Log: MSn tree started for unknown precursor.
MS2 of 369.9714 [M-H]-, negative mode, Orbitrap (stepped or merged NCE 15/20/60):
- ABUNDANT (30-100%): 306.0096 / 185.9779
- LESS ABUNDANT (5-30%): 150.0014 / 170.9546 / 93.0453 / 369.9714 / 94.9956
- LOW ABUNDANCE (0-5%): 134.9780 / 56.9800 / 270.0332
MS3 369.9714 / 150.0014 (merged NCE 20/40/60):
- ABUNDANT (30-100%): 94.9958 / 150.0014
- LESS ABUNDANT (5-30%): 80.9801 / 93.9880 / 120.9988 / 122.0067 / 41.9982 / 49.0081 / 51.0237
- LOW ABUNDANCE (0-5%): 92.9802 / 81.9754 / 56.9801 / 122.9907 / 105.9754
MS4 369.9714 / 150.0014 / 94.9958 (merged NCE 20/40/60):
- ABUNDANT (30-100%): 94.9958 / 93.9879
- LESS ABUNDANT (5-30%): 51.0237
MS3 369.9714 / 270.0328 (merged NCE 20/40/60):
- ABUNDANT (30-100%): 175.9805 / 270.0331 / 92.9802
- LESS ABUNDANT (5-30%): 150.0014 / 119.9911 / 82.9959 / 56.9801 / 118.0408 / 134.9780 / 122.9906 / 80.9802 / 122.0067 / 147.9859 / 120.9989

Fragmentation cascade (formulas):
C13H9ClN3O4S2-, minus C6H5ClN2O3S gives C7H4NOS-, minus C2HNO gives C5H3S-
C13H9ClN3O4S2-, minus ClHO2S gives C13H8N3O2S-
Elemental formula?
C13H10ClN3O4S2
Compound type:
Amino acids, peptides, and analogues
SMILES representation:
CN1C(C(=O)Nc2ccccn2)=C(O)c2sc(Cl)cc2S1(=O)=O
What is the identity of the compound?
Lornoxicam
